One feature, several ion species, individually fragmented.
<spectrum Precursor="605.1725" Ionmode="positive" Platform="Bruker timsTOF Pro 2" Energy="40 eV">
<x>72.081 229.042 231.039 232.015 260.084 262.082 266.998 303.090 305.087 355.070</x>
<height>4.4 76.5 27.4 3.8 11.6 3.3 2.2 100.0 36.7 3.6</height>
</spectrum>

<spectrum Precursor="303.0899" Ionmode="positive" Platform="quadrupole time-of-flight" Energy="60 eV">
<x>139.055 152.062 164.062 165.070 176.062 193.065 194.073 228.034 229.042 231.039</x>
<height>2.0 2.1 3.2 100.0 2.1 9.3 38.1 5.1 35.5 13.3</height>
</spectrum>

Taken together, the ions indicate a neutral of 302.0826 from 605.1725 as [2M+H]+, 302.0826 from 303.0899 as [M+H]+.
Assigned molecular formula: C16H15ClN2O2
What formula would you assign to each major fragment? from the [2M+H]+ precursor, 303.090 C16H16ClN2O2+; 260.084 C15H15ClNO+; 232.015 C12H7ClNO2+; 229.042 C14H10ClO+; 72.081 C4H10N+
Predicted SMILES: c1cccc2c(Cl)cc3c(c12)OC1(C)CC3NC(=O)N1C
